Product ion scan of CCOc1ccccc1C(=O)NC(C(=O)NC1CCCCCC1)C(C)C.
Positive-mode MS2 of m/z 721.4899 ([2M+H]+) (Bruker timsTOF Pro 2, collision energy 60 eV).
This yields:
    93.034	2
    121.065	3
    149.060	100
    220.132	53
    248.129	13
